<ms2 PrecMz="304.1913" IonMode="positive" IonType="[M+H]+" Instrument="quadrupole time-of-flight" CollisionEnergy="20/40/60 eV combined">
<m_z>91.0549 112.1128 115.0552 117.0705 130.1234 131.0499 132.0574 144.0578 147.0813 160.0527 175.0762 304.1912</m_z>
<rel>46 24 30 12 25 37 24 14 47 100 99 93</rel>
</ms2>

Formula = C18H25NO3
Smiles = COc1ccccc1C1CC1C(=O)N1CC(C)OC(C)(C)C1
